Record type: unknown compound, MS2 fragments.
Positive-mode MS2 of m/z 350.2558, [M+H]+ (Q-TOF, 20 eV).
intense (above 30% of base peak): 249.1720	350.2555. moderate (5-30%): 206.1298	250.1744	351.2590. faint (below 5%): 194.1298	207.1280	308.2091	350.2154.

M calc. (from [M+H]+): 350.2558 - 1.0073 = 349.2485 Da
Of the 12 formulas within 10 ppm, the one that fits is C18H31N5O2 (+2.1 ppm, RDBE 6).
Reading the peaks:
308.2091 C15H26N5O2+, loss of propene (C3H6)
249.1720 C13H21N4O+, loss of C5H11NO
206.1298 C11H16N3O+, loss of C7H16N2O
Proposed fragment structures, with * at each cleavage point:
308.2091 *n1nccc1C(=O)N1CCCN(CC(=O)N(CC)CC)CC1
249.1720 *CN1CCCN(C(=O)c2ccnn2C(C)C)CC1
Solution: N,N-diethyl-2-{4-[1-(propan-2-yl)-1H-pyrazole-5-carbonyl]-1,4-diazepan-1-yl}acetamide (C18H31N5O2), SMILES CCN(CC)C(=O)CN1CCCN(C(=O)c2ccnn2C(C)C)CC1.
